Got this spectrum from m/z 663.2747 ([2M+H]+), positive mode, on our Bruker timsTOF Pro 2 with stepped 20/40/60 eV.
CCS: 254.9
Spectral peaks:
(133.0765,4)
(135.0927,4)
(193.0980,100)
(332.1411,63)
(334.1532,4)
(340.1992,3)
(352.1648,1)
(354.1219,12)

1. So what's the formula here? C17H18FN3O3
2. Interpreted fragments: 133.0765 C8H9N2+
3. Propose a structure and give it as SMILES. COCC(=O)Nc1cccc(NCC(=O)Nc2cccc(F)c2)c1
